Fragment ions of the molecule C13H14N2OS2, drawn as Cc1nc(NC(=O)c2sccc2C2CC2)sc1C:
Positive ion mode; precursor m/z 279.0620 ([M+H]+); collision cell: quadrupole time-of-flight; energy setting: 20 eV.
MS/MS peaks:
Ion m/z:
123.0270 151.0219 251.0317 261.0526 279.0625
relative abundance:
50 100 2 13 69
annotation:
[C7H7S+] [C8H7OS+] [C11H11N2OS2+] [C13H13N2S2+] [C13H15N2OS2+]
